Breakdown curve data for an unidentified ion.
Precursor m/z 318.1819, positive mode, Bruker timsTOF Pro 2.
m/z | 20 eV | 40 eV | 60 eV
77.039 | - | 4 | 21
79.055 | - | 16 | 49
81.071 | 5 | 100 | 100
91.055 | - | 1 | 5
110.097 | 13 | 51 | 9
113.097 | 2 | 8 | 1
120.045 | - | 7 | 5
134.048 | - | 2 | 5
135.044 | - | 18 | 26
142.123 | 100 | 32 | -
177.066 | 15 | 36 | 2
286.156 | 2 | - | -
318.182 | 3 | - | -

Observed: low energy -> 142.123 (C8H16NO+) base peak; high energy -> 81.071 (C6H9+) base peak.
{"adduct": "[M+H]+", "fragments": "177.066 C9H9N2O2+; 142.123 C8H16NO+; 110.097 C7H12N+; 81.071 C6H9+; 79.055 C6H7+; 77.039 C6H5+", "formula": "C17H23N3O3", "smiles": "COc1ccccc1-c1nnc(CNC2CCCCC2OC)o1"}
